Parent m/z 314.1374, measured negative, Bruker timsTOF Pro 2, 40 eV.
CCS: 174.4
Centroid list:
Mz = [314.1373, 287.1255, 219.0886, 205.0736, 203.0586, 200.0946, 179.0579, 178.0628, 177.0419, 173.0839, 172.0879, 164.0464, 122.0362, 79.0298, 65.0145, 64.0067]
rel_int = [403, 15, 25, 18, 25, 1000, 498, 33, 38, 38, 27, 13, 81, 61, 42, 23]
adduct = [M-H]-
formula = C14H17N7O2
smiles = Cc1nc2n(n1)CC(Nc1c(C#N)c(=O)n(C)c(=O)n1C)CC2
